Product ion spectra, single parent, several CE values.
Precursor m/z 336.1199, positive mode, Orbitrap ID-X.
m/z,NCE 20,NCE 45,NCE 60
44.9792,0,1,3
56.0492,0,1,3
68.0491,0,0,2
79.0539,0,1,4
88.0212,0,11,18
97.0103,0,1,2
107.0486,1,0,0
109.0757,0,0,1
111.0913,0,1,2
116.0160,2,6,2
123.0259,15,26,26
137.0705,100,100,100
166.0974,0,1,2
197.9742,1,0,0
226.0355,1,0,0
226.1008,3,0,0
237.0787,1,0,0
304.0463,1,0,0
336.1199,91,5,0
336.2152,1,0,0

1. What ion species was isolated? [M+H]+
2. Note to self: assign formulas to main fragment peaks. 137.0705 C7H9N2O+; 123.0259 C7H7S+; 88.0212 C3H6NS+
3. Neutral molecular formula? C16H21N3OS2
4. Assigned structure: Cc1nn(C)c(C)c1C(=O)N1CCSC(c2cccs2)CC1
